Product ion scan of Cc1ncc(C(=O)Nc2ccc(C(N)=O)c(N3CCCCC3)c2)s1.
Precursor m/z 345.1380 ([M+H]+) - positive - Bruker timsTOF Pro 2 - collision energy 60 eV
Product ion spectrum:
| m/z | rel. int. | ion |
|---|---|---|
| 77.0387 | 14 | C6H5+ |
| 98.0062 | 100 | C4H4NS+ |
| 100.0221 | 12 | C4H6NS+ |
| 104.0497 | 58 | C7H6N+ |
| 105.0452 | 10 | C6H5N2+ |
| 117.0450 | 14 | C7H5N2+ |
| 118.0521 | 7 | C7H6N2+ |
| 119.0606 | 9 | C7H7N2+ |
| 126.0012 | 41 | C5H4NOS+ |
| 131.0612 | 21 | C8H7N2+ |
| 132.0685 | 13 | C8H8N2+ |
| 133.0652 | 21 |  |
| 146.0721 | 11 | C8H8N3+ |
| 158.0734 | 10 |  |
| 160.1132 | 9 | C11H14N+ |
| 173.0350 | 20 | C9H5N2O2+ |
| 173.1080 | 50 | C11H13N2+ |
| 185.0347 | 7 | C10H5N2O2+ |
| 201.1027 | 10 | C12H13N2O+ |
| 272.0492 | 20 | C13H10N3O2S+ |
